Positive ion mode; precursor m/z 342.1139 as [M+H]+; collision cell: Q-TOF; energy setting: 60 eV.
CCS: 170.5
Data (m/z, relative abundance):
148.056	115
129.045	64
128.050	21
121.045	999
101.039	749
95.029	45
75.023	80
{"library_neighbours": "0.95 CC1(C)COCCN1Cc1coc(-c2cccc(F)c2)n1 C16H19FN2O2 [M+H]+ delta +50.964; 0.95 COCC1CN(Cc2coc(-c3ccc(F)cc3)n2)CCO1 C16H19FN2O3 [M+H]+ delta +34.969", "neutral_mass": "341.1063", "formula": "C19H16FNO4", "fragments": "148.056 C9H7FN+; 101.039 C8H5+; 95.029 C6H4F+; 75.023 C6H3+", "rdbe": "12", "smiles": "O=C(O)CCc1ccc(OCc2coc(-c3cccc(F)c3)n2)cc1", "name": "3-(4-{[2-(3-fluorophenyl)-1,3-oxazol-4-yl]methoxy}phenyl)propanoic acid"}
